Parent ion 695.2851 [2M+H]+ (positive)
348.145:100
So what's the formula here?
C19H17N5O2
From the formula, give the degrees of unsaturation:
14
Instrument:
Bruker timsTOF Pro 2
Collision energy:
20 eV
CCS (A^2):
268.4
